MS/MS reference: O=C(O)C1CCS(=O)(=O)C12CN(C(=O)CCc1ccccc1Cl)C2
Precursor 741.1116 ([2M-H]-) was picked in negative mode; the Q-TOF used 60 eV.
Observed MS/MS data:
+++ [> 30 %]	260.0856 262.1008 326.0628
++ [5–30 %]	64.9705 160.0436 165.0116 234.0690 304.0745 306.0898 370.0530
+ [≤ 5 %]	63.9628 96.0822 140.0711 155.9892 182.0367 234.0767 244.0897
